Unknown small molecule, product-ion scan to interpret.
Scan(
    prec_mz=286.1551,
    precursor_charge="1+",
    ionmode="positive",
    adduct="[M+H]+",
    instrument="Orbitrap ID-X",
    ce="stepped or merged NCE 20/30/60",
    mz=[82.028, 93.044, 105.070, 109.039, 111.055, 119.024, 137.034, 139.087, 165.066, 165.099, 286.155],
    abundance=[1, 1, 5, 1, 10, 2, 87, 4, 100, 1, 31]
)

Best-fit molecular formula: C16H19N3O2
Top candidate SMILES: c1cc(NC(=O)NC(C)c2ccccc2)cn(CC)c1=O
